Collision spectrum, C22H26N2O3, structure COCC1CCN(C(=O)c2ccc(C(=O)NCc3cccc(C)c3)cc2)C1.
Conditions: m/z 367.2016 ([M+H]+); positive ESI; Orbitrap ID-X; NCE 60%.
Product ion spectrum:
#Peak m/z, abundance, Ion
105.0334, 1.00, C7H5O+
181.0885, 0.37, C13H11N+
196.1120, 0.27, C14H14N+
179.0856, 0.27, 
105.0698, 0.22, C8H9+
252.1018, 0.21, C16H14NO2+
103.0178, 0.12, C7H3O+
95.0491, 0.12, C6H7O+
